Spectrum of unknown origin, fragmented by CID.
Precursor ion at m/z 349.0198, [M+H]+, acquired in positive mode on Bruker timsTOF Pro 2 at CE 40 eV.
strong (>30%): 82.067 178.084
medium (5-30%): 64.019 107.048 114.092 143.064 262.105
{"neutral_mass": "348.0118", "precursor_ion": "C11H14ClN4O3S2+", "fragments": "82.067 C5H8N+", "formula": "C11H13ClN4O3S2", "rdbe": "7", "groups": "sulfonamide; piperidine; thiophene; aryl chloride", "smiles": "O=c1nc(C2CCN(S(=O)(=O)c3sccc3Cl)CC2)[nH][nH]1"}
